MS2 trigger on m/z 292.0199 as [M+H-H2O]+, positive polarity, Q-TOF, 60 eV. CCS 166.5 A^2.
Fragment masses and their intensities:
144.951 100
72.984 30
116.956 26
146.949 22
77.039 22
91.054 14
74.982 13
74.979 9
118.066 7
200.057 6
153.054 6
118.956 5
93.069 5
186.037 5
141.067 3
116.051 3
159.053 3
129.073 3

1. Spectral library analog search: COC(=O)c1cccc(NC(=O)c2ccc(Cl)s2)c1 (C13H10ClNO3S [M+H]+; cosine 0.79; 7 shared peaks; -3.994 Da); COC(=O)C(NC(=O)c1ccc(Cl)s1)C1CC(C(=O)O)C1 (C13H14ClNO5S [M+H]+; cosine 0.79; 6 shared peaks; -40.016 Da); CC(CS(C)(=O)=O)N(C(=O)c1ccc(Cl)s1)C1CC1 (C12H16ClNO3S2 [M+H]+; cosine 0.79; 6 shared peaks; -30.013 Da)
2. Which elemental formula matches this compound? C14H12ClNO3S
3. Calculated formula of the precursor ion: C14H11ClNO2S+
4. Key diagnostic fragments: 77.039 = phenyl
5. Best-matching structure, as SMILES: Cc1c(C)cc(NC(=O)c2ccc(Cl)s2)cc1C(=O)O
6. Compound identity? 5-(5-chlorothiophene-2-amido)-2,3-dimethylbenzoic acid
